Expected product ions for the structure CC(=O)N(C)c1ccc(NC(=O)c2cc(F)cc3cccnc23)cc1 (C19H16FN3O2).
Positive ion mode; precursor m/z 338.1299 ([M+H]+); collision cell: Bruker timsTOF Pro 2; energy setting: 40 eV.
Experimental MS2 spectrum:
    (146.041 26%) C9H5FN+
    (174.036 100%) C10H5FNO+
    (265.078 20%) C16H10FN2O+
    (320.120 4%) C19H15FN3O+
